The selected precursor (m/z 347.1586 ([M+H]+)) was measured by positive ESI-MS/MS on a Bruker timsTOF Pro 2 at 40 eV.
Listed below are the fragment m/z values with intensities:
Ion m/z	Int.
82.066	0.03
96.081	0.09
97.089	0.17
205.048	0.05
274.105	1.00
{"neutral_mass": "346.1504", "precursor_ion": "C16H22F3N2O3+", "fragments": "274.105 C13H15F3NO2+; 205.048 C9H8F3O2+; 97.089 C6H11N+; 96.081 C6H10N+", "formula": "C16H21F3N2O3", "rdbe": "6", "groups": "amide, tertiary amine, benzene ring, pyrrolidine, trifluoromethyl", "smiles": "CN(C)C(=O)C1CCCN1CCOc1ccc(OC(F)(F)F)cc1"}
